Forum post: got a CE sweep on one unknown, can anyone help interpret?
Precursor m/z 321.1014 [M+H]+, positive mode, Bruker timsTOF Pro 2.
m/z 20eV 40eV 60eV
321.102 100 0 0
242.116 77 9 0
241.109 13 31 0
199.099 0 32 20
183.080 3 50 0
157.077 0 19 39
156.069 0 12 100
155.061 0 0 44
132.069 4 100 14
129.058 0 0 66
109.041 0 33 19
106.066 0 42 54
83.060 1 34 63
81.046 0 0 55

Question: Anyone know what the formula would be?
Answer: C14H16N4O3S
Question: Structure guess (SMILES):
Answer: Cn1nccc1C(=O)Nc1cccc2c1CCN2S(C)(=O)=O
